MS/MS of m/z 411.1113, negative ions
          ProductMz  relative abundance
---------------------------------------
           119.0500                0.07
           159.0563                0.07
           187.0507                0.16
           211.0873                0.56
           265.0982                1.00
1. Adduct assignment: [M+Cl]-
2. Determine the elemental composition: C22H20N2O4
3. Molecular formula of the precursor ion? C22H20ClN2O4-
4. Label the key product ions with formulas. 265.0982 C16H13N2O2-, 211.0873 C13H11N2O-, 159.0563 C9H7N2O-
5. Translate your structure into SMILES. O=C(Nc1cccc(NC(=O)C2C3CC4OC(=O)C2C4C3)c1)c1ccccc1
6. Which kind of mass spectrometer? Orbitrap ID-X
7. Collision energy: 60% (normalized)
